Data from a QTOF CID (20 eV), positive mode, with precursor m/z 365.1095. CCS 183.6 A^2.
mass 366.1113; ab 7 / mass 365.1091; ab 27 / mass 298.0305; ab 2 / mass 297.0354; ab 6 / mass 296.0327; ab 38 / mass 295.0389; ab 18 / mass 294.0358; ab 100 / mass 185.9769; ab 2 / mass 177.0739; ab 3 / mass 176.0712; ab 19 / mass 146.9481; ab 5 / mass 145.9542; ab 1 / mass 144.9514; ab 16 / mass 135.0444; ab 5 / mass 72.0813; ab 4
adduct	[M+H]+
formula	C18H21ClN2O2S
precursor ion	C18H22ClN2O2S+
fragments	294.0358 C14H13ClNO2S+, 176.0712 C10H10NO2+, 144.9514 C5H2ClOS+, 72.0813 C4H10N+
neutral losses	C4H9N (pyrrolidine) to 294.0358
groups	amide; methoxy; tertiary amine; benzene ring; pyrrolidine; thiophene; aryl chloride
smiles	COc1ccccc1C(CNC(=O)c1ccc(Cl)s1)N1CCCC1
name	5-chloro-N-[2-(2-methoxyphenyl)-2-(pyrrolidin-1-yl)ethyl]thiophene-2-carboxamide
